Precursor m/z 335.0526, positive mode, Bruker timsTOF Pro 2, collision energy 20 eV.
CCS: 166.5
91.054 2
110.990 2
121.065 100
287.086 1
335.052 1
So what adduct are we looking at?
[M+H]+
Molecular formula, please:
C15H14N2O3S2
Annotated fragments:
121.065 C8H9O+
Proposed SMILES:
COc1cccc(CS(=O)Cc2noc(-c3ccsc3)n2)c1
